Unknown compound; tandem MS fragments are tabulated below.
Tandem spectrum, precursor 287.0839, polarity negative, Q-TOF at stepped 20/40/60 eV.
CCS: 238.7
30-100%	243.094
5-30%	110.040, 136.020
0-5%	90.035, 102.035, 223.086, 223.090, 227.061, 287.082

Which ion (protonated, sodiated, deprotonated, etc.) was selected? [M-H]-. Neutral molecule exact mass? 288.0910. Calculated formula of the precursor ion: C15H12FN2O3-. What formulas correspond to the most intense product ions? 243.094 C14H12FN2O-, 110.040 C6H5FN-. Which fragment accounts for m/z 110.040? C6H5FN-. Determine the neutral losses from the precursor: CO2 (carbon dioxide) to 243.094. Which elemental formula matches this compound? C15H13FN2O3. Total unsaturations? 10. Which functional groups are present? carboxylic acid; amide; aniline nitrogen; benzene ring; aryl fluoride. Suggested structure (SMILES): CNc1ccccc1C(=O)Nc1ccc(F)c(C(=O)O)c1. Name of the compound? 2-fluoro-5-[2-(methylamino)benzamido]benzoic acid.
